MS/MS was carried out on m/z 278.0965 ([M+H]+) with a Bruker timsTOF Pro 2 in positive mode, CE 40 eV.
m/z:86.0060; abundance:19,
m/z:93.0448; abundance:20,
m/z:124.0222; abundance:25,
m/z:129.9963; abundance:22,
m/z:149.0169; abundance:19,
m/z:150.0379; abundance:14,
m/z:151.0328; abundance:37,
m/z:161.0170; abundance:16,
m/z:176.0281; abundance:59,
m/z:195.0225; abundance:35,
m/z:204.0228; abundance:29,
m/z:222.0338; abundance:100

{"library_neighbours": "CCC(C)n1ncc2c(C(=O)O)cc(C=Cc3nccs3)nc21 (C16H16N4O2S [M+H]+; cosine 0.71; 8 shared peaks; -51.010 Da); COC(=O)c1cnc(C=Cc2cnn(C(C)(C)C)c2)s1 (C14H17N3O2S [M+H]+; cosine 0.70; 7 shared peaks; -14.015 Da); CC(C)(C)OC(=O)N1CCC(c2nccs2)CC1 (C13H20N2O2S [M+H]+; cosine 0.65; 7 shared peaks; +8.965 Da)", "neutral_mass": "277.0885", "formula": "C13H15N3O2S", "precursor_ion": "C13H16N3O2S+", "rdbe": "8", "smiles": "CC(C)(C)n1cc(C=Cc2ncc(C(=O)O)s2)cn1"}
